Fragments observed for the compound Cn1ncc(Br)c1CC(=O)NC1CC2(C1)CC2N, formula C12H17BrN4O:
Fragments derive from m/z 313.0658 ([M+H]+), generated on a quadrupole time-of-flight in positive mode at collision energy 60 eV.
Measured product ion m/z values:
77.039:147 <C6H5+>; 79.029:51 <C4H3N2+>; 80.050:94 <C5H6N+>; 84.082:56 <C5H10N+>; 93.045:146 <C5H5N2+>; 94.053:218 <C5H6N2+>; 94.068:77; 95.061:127 <C5H7N2+>; 96.081:85 <C6H10N+>; 122.047:319 <C6H6N2O+>; 172.971:999 <C5H6BrN2+>
CCS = 165.3
